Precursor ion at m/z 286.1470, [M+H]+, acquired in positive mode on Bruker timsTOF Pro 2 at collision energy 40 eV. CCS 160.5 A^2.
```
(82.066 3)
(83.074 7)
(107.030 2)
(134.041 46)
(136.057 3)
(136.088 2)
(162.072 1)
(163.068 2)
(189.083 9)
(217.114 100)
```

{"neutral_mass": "285.1390", "candidate_formulas": "C15H16FN5 (+2.6 ppm), C8H24N5O2PS (+3.1 ppm), C11H21F2NO5 (+3.3 ppm), C14H20FNO4 (+7.3 ppm), C10H23NO8 (-9.3 ppm); 21 CHNOPSFCl formulas within 10 ppm", "formula": "C15H16FN5", "precursor_ion": "C15H17FN5+", "fragments": "217.114 C13H14FN2+; 189.083 C11H10FN2+; 134.041 C8H5FN+; 83.074 C5H9N+; 82.066 C5H8N+", "smiles": "N#Cc1ccc(F)cc1CN1CCCCC1c1nc[nH]n1"}
